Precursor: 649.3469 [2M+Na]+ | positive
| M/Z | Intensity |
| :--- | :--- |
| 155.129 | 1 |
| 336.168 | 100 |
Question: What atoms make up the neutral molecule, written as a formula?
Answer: C18H23N3O2
Question: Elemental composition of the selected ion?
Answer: C36H46N6NaO4+
Question: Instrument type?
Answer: Bruker timsTOF Pro 2
Question: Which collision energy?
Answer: 40 eV
Question: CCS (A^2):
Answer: 264.9
